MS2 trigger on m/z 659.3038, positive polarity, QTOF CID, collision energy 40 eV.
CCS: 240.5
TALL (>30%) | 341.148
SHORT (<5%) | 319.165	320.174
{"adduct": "[2M+Na]+", "formula": "C17H22N2O4", "fragments": "341.148 C17H22N2NaO4+"}
